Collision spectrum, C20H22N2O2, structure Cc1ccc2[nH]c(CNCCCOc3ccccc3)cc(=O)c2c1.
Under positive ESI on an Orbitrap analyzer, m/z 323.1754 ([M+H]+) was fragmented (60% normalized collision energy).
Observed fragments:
{"mz_values": [190.0866,187.0869,173.0836,172.0758,160.0757,145.0648,144.0808,144.0445,143.0730,142.0650,118.0650,117.0698,115.0542,107.0491,91.0541,55.0178,44.0494],
 "intensity_values": [3.6,13.1,4.6,100.0,38.6,6.1,74.1,3.6,5.5,3.3,5.9,9.6,3.4,2.5,5.4,3.2,4.0],
 "ann": ["","C11H11N2O+","C11H11NO+","C11H10NO+","C10H10NO+","C10H9O+","C10H10N+","C9H6NO+","C10H9N+","C10H8N+","C8H8N+","C9H9+","C9H7+","C7H7O+","C7H7+","C3H3O+","C2H6N+"]}
